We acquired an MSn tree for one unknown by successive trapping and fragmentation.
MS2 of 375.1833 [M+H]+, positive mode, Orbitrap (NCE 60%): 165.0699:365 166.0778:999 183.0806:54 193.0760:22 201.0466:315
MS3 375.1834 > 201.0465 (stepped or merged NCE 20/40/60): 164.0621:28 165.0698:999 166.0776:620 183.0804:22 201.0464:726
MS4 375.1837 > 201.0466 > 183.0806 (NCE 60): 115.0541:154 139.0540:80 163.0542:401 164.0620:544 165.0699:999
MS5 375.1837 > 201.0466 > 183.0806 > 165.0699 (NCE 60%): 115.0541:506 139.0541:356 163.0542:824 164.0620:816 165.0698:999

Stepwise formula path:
C21H28ClN2O2+ -(C8H18N2O2)-> C13H10Cl+
1. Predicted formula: C21H27ClN2O2
2. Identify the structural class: Diphenylmethanes
3. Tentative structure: OCCOCCN1CCN(C(c2ccccc2)c2ccc(Cl)cc2)CC1
4. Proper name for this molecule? hydroxyzine
